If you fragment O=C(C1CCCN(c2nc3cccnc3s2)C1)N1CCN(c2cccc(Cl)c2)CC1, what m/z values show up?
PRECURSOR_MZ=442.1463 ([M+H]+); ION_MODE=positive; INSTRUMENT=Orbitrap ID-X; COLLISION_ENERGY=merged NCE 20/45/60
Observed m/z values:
tall, > 30 %: 246.0697 [C12H12N3OS+],442.1460 [C22H25ClN5OS+],153.0116
medium, 5–30 %: 94.0650 [C6H8N+],67.0541 [C5H7+],228.0592 [C12H10N3S+],218.0748 [C11H12N3S+],190.0434 [C9H8N3S+],53.0385 [C4H5+],197.0840 [C10H14ClN2+],164.0277 [C7H6N3S+]
short, ≤ 5 %: 42.0338 [C2H4N+]
